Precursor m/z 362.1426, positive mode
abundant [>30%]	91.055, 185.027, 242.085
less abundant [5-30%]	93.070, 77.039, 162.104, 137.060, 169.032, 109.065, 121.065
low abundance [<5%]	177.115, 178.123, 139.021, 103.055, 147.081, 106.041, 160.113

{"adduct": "[M+H]+", "candidate_formulas": "C10H25FN5O4PS (+1.2 ppm), C19H23NO4S (+1.5 ppm), C11H24FN3O7S (+9.5 ppm); 78 CHNOPSFCl formulas within 10 ppm", "formula": "C19H23NO4S", "rdbe": "9", "groups": "methoxy, sulfonamide, benzene ring, morpholine", "smiles": "COc1ccc(C)cc1S(=O)(=O)N1CC(C)OCC1c1ccccc1", "instrument": "Bruker timsTOF Pro 2", "collision_energy": "stepped 20/40/60 eV", "ccs": "269.6"}
